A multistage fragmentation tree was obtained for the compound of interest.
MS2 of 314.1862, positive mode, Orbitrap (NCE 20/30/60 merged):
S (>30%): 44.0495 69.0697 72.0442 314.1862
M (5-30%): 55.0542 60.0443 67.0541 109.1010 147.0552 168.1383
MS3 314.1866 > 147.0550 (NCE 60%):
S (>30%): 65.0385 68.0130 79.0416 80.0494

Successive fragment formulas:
C18H24N3O2+ -(C10H17NO)-> C8H7N2O+
adduct	[M+H]+
formula	C18H23N3O2
smiles	CN(CCC1CCCCC1)C(=O)c1cc(-c2cccnc2)on1
